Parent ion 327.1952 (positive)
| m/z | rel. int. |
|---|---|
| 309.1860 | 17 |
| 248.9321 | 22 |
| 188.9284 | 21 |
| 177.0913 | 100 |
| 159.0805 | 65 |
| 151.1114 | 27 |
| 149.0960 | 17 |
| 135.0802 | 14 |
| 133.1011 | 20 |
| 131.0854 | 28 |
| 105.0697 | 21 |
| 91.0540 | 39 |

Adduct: [M+H]+
Formula: C21H26O3
Fragments: 177.0913 C11H13O2+; 159.0805 C11H11O+; 91.0540 C7H7+
Diagnostic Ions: 91.0540 = benzyl/tropylium
Class: Retinoids
Smiles: COc1cc(C)c(C=CC(C)=CC=CC(C)=CC(=O)O)c(C)c1C
Name: Acitretin
Instrument: Orbitrap ID-X
Collision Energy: merged NCE 15/20/60
